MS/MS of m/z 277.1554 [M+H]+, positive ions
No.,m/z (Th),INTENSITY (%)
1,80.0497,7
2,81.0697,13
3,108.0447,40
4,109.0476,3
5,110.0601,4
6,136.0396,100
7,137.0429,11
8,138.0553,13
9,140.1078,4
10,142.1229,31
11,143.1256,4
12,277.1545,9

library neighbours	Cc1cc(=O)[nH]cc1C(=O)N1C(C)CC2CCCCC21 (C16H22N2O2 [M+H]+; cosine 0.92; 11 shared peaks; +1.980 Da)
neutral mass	276.1474
candidate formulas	C8H20N8OS (+0.2 ppm), C15H20N2O3 (+2.6 ppm), C9H21N6O2P (+6.4 ppm), C15H23ClF2 (+9.0 ppm); 14 CHNOPSFCl formulas within 10 ppm
formula	C15H20N2O3
precursor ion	C15H21N2O3+
fragments	142.1229 C8H16NO+, 136.0396 C7H6NO2+, 108.0447 C6H6NO+
groups	amide; pyridine; morpholine
name	4-methyl-5-{6-oxa-9-azaspiro[4.5]decane-9-carbonyl}-1,2-dihydropyridin-2-one
smiles	Cc1cc(=O)[nH]cc1C(=O)N1CCOC2(CCCC2)C1
instrument	Bruker timsTOF Pro 2
collision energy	40 eV
ccs	169.7
